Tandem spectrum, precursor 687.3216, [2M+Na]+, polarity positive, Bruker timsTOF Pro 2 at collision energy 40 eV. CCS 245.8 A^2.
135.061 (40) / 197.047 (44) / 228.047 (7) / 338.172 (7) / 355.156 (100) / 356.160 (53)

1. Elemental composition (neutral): C17H21FN4O2
2. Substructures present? urea, benzene ring, aryl fluoride
3. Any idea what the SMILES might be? CC(C)c1noc(CCNC(=O)NC2CCc3cc(F)ccc32)n1
4. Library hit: 1-[(1R)-5-fluoro-2,3-dihydro-1H-inden-1-yl]-3-{2-[3-(propan-2-yl)-1,2,4-oxadiazol-5-yl]ethyl}urea
